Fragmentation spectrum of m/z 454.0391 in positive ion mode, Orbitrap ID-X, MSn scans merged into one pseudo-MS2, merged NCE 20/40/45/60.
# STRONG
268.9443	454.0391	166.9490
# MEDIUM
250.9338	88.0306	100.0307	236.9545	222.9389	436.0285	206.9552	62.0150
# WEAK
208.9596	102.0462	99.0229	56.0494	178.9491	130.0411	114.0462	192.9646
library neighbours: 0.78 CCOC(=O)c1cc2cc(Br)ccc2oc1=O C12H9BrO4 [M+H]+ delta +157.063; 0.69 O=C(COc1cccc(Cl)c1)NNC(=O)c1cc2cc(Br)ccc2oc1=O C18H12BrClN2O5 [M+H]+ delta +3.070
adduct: [M+H]+
neutral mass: 453.0324
formula: C21H16BrN3O4
neutral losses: H2O (water) to 436.0285
groups: amide, benzene ring, pyrazole, aryl bromide
smiles: Cc1c(NC(=O)c2cc3cc(Br)ccc3oc2=O)c(=O)n(-c2ccccc2)n1C
name: 6-bromo-N-(1,5-dimethyl-3-oxo-2-phenyl-2,3-dihydro-1H-pyrazol-4-yl)-2-oxo-2H-chromene-3-carboxamide
